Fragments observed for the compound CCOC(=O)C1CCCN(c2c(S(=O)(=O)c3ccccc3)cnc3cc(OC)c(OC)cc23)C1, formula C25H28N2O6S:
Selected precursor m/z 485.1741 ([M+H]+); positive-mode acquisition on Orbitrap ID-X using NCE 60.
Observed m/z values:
tall [>30%]:
189.0782 [C11H11NO2+]; 243.1126 [C14H15N2O2+]; 271.1443 [C16H19N2O2+]
medium [5-30%]:
202.0862; 216.1017; 301.1190 [C16H17N2O4+]; 315.1344 [C17H19N2O4+]; 329.1493 [C18H21N2O4+]; 457.1437 [C23H25N2O6S+]
